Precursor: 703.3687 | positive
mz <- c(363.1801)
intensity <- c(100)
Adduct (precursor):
[2M+Na]+
Formula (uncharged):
C19H24N4O2
Parent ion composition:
C38H48N8NaO4+
Rings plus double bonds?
10
Which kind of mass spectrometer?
Bruker timsTOF Pro 2
Collision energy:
20 eV
CCS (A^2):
266.3
